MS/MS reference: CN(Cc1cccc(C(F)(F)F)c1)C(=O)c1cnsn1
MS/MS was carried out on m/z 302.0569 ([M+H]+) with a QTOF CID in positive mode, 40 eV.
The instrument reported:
109.045:11[C7H6F+] 139.036:2[C8H5F2+] 159.043:100[C8H6F3+]
Collision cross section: 161.7
